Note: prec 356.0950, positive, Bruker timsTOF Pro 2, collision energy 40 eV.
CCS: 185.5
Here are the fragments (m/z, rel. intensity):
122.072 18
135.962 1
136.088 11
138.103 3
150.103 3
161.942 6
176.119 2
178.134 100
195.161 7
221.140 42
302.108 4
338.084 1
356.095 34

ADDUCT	[M+H]+
NEUTRAL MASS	355.0870
PRECURSOR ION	C14H19ClN5O2S+
FRAGMENTS	302.108 C14H16N5OS+, 221.140 C11H17N4O+, 195.161 C10H19N4+, 178.134 C10H16N3+, 161.942 C4HClNO2S+, 136.088 C7H10N3+, 122.072 C6H8N3+
FORMULA	C14H18ClN5O2S
GROUPS	amide; phenol; aryl chloride
SMILES	O=C(NCCCc1nnc2n1CCCCC2)c1snc(O)c1Cl
NAME	4-chloro-3-hydroxy-N-(3-{5H,6H,7H,8H,9H-[1,2,4]triazolo[4,3-a]azepin-3-yl}propyl)-1,2-thiazole-5-carboxamide
